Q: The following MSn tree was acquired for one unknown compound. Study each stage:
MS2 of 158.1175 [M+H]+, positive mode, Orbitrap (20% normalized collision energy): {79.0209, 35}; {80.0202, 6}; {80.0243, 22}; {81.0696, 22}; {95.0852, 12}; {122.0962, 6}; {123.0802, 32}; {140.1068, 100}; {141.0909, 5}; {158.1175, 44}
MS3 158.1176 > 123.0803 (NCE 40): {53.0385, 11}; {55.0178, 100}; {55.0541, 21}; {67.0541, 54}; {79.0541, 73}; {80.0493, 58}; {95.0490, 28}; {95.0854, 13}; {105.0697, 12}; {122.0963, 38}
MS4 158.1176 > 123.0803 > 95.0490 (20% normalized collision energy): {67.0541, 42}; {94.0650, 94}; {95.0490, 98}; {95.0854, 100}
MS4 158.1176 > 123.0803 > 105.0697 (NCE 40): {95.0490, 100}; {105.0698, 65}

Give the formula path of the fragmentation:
C8H16NO2+ -(H5NO)-> C8H11O+ -(C2H4)-> C6H7O+
C8H16NO2+ -(H5NO)-> C8H11O+ -(H2O)-> C8H9+
Question: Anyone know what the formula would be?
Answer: C8H15NO2
Question: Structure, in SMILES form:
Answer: C1CCCC1(CN)CC(=O)O
Question: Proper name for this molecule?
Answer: Gababutin
